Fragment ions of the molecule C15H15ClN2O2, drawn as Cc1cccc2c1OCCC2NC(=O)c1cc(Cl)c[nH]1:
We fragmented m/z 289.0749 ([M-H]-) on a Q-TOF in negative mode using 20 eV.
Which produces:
289.0753 100 C15H14ClN2O2-
143.0016 66 C5H4ClN2O-
162.0926 29 C10H12NO-
261.0447 15 C13H10ClN2O2-
134.0611 10 C8H8NO-
99.9961 8 C4H3ClN-
218.0379 7
188.0713 3 C11H10NO2-
181.0165 2 C8H6ClN2O-
Collision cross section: 173.5
